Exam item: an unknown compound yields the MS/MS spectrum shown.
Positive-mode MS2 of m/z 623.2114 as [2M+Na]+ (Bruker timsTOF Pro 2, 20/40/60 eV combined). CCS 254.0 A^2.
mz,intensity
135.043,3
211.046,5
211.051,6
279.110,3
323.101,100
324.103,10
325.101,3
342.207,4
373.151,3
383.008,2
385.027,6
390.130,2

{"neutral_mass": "300.1110", "precursor_ion": "C32H32N4NaO8+", "fragments": "323.101 C16H16N2NaO4+, 279.110 C15H16N2NaO2+, 211.051 C12H7N2O2+", "formula": "C16H16N2O4", "rdbe": "10", "groups": "carboxylic acid, amide, benzene ring", "smiles": "O=C(NC(C)(C(=O)O)C1CC1)c1ccc(-c2cnco2)cc1"}
